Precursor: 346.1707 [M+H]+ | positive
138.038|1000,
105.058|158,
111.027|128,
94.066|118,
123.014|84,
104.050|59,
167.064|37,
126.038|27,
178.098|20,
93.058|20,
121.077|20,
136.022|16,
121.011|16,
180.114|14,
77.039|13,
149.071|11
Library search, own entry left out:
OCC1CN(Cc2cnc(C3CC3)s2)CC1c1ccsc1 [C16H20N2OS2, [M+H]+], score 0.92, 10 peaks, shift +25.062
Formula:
C17H23N5OS
Determine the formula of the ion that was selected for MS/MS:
C17H24N5OS+
Label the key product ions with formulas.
138.038 C7H8NS+; 105.058 C7H7N+; 94.066 C6H8N+
Annotated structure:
CN1C(=O)CC(CNCc2cnc(C3CC3)s2)C1c1cnn(C)c1
Which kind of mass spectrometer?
Bruker timsTOF Pro 2
Energy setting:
40 eV
